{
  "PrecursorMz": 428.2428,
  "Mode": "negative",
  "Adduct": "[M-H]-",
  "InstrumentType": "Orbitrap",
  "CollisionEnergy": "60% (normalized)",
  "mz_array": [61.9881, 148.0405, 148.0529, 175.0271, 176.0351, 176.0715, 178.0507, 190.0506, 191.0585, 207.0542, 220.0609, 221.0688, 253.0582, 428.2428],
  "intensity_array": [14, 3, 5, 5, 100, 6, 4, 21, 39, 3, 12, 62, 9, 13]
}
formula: C25H35NO5
fragments: 221.0688 C11H11NO4-; 220.0609 C11H10NO4-; 191.0585 C10H9NO3-; 190.0506 C10H8NO3-; 176.0351 C9H6NO3-
groups: lactam; phenol; alcohol; benzene ring
smiles: CC1CCC2C(C)(C)C(O)CCC2(C)C12Cc1c(O)cc3c(c1O2)CN(CCO)C3=O
name: Stachybotramide
reported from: Stachybotrys cylindrospora, Stachybotrys chartarum
